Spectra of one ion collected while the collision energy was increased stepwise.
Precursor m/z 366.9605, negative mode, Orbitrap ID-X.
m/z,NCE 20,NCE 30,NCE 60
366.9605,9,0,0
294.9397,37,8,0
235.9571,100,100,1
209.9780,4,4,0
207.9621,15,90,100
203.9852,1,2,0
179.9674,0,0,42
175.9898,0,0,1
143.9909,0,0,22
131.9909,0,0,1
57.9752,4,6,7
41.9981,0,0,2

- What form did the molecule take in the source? [M-H]-
- Top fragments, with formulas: 294.9397 C11H4ClN2O2S2-
- From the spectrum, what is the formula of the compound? C14H9ClN2O4S2
- Can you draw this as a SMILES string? O=C(O)CCn1c(O)c(C2=c3cc(Cl)ccc3=NC2=O)sc1=S
